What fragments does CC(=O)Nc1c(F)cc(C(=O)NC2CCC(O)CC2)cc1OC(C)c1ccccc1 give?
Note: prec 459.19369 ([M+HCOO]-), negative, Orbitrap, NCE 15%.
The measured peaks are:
(413.18622; 100); (308.11603; 19); (44.99766; 13); (393.17895; 5)
